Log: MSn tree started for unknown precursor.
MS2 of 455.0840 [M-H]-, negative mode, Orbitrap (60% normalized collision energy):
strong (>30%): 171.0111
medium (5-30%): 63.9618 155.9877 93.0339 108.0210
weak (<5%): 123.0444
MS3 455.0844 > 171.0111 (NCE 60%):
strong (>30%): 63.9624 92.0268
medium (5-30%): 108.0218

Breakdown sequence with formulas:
C23H20ClN2O4S- -(C16H13ClN2O)-> C7H7O3S-
{"formula": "C23H21ClN2O4S", "smiles": "COc1ccc(S(=O)(=O)N2CCCc3cc(NC(=O)c4ccccc4Cl)ccc32)cc1"}
